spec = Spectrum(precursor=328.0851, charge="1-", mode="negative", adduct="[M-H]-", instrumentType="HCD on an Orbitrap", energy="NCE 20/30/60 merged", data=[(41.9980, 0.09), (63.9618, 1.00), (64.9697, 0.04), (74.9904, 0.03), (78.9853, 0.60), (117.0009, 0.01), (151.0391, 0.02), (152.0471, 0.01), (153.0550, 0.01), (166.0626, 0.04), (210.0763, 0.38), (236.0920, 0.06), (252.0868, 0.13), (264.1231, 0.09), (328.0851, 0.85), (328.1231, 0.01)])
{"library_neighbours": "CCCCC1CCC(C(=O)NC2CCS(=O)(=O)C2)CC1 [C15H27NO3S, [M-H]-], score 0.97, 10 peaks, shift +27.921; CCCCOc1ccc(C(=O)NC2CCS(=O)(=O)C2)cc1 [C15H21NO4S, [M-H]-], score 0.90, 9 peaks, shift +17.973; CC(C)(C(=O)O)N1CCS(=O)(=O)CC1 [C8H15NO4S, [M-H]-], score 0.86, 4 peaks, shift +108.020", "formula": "C14H19NO6S", "fragments": "264.1231 C14H18NO4-, 210.0763 C10H12NO4-, 78.9853 CH3O2S-, 63.9618 O2S-, 41.9980 CNO-", "neutral_losses": "O2S (sulfur dioxide) to 264.1231", "diagnostic_ions": "41.9980 = cyanate", "smiles": "c1(OC)c(OC)cc(C(=O)NC2CCS(=O)(=O)C2)cc1OC"}
